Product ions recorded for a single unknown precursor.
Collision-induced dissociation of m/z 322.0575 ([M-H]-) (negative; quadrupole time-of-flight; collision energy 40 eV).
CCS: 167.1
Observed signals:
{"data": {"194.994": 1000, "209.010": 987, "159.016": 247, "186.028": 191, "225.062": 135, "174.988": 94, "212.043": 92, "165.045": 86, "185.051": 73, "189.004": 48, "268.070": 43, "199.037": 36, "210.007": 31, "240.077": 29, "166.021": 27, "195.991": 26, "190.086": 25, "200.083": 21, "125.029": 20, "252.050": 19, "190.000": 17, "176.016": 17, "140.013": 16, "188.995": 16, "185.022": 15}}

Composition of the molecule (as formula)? C12H13ClF3N3O2. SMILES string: NC(=O)C1(O)CCCN(c2ncc(C(F)(F)F)cc2Cl)C1.
